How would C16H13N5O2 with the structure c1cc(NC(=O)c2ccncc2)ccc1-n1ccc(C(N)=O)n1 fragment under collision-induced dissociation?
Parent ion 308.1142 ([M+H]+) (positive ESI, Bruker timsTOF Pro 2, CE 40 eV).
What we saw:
# s (over 30%)
78.034 [C5H4N+], 106.029 [C6H4NO+], 291.088 [C16H11N4O2+]
# m (5 to 30%)
187.051
# w (up to 5%)
141.045 [C9H5N2+], 157.064, 235.098 [C14H11N4+], 245.081 [C15H9N4+]
